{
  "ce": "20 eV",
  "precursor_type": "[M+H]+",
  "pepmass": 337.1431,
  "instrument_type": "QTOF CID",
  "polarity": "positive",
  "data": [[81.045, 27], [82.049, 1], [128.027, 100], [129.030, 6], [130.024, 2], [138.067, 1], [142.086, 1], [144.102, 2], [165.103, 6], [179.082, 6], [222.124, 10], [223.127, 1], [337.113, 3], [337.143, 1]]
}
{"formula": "C16H21ClN4O2", "groups": "amide, pyrazole, aryl chloride", "smiles": "CN(Cc1cc(Cl)cn1C)C(=O)C1CCCOC1c1cn[nH]c1"}
